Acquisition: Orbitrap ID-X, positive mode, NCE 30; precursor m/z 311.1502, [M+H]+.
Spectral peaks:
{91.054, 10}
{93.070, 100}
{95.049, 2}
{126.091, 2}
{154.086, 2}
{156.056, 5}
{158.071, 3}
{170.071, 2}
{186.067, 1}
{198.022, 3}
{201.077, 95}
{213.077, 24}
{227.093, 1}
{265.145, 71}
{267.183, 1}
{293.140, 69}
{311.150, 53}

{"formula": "C17H18N4O2", "smiles": "O=C(c1ccnc(-c2ccccn2)n1)N1CCC2CCC(O)C21"}
